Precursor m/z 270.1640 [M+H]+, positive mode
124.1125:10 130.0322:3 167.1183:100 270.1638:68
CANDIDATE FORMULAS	C13H23N3OS (+2.0 ppm), C11H25FNO3P (+4.1 ppm), C10H21F2N3O3 (+6.0 ppm), C14H24NO2P (+8.4 ppm), C15H21F2NO (-8.9 ppm); 11 CHNOPSFCl formulas within 10 ppm
FORMULA	C13H23N3OS
PRECURSOR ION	C13H24N3OS+
SMILES	C=CCN1CCC(NC(=O)N2CCSCC2)CC1
INSTRUMENT	Bruker timsTOF Pro 2
COLLISION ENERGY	20 eV
CCS	165.5
